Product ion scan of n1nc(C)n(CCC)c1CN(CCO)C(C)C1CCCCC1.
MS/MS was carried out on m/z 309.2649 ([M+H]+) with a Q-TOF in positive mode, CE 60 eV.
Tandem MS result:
126.103=26 "C6H12N3+"
111.117=9 "C8H15+"
102.092=25 "C5H12NO+"
84.056=100 "C3H6N3+"
74.061=62 "C3H8NO+"
69.070=89 "C5H9+"
